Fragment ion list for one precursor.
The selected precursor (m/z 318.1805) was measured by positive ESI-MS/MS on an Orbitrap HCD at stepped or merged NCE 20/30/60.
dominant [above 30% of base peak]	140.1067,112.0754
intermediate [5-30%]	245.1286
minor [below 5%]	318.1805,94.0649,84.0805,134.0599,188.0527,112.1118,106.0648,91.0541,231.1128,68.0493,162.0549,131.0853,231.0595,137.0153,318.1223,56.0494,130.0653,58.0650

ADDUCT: [M+H]+
FRAGMENTS: 245.1286 C14H17N2O2+; 140.1067 C8H14NO+; 112.0754 C6H10NO+
FORMULA: C17H23N3O3
RDBE: 8
SMILES: CNC(=O)c1cccc(NC(=O)C2(N3CCOCC3)CCC2)c1
NAME: N-methyl-3-[1-(morpholin-4-yl)cyclobutaneamido]benzamide
